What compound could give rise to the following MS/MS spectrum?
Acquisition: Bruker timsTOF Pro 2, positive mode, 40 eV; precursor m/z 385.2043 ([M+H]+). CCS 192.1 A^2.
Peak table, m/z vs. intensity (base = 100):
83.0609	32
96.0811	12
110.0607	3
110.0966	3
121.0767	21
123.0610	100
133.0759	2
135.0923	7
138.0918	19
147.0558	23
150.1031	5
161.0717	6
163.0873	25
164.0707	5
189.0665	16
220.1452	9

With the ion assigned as [M+H]+, the free molecule has mass 385.2043 - 1.0073 = 384.1970.
Accurate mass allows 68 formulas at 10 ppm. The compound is C21H25FN4O2 (+2.3 ppm, 11 rings plus double bonds).
Interpretation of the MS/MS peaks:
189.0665 C10H9N2O2+, loss of C11H17FN2
164.0707 C9H10NO2+, loss of C12H16FN3
150.1031 C8H12N3+, loss of C13H14FNO2
147.0558 C8H7N2O+, loss of C13H19FN2O
138.0918 C8H12NO+, loss of C13H14FN3O
123.0610 C8H8F+, loss of C13H18N4O2
110.0966 C7H12N+, loss of C14H14FN3O2
96.0811 C6H10N+, loss of C15H16FN3O2
83.0609 C4H7N2+, loss of C17H19FN2O2
For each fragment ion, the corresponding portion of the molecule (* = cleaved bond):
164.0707 *C(=O)C1CCC(=O)N(C2CC2)C1*
150.1031 *C(c1ccnn1C)N(*)C1CC1
138.0918 *C1CCC(=O)N(C2CC2)C1*
123.0610 *Cc1ccc(F)c(C)c1
Identified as Cc1cc(CNC(=O)C2CCC(=O)N(C3CC3)C2c2ccnn2C)ccc1F (molecular formula C21H25FN4O2).
